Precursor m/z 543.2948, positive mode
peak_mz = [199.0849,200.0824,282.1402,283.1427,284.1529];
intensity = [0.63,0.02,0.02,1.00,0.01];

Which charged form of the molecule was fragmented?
[2M+Na]+
Identify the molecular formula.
C15H20N2O2
Which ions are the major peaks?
283.1427 C15H20N2NaO2+, 199.0849 C10H12N2NaO+
Inferred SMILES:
CC(C)c1ccc(C(=O)N2CCC23CCOC3)nc1
Instrument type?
Bruker timsTOF Pro 2
Energy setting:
60 eV
CCS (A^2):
241.4
